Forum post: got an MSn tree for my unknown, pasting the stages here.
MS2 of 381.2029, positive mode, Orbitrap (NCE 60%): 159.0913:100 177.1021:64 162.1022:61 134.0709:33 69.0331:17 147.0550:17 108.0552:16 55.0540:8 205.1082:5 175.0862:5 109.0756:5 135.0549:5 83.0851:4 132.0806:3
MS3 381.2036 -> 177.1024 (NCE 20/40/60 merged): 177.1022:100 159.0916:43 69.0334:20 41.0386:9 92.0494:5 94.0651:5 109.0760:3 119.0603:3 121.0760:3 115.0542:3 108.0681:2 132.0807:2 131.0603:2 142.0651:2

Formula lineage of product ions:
C20H25N6O2+ -(C10H12N4O)-> C10H13N2O+
Adduct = [M+H]+
Formula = C20H24N6O2
Smiles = O=C(Nc1ccccc1N1CCCC1=O)NC1CCCN(c2ncccn2)C1
